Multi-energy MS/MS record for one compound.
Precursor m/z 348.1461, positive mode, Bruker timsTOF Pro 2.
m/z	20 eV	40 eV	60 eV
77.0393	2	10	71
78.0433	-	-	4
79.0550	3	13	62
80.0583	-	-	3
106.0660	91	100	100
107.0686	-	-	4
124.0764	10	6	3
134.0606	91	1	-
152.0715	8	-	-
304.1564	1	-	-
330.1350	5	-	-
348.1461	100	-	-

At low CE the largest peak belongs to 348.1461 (C19H18N5O2+); by high CE, 106.0660 (C7H8N+) is largest.
{"adduct": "[M+H]+", "fragments": "106.0660 C7H8N+, 79.0550 C6H7+, 77.0393 C6H5+", "formula": "C19H17N5O2", "smiles": "Cc1ccc(-c2nc(-c3cccc(-n4c(C)c[nH]c4=O)c3)no2)nc1C"}
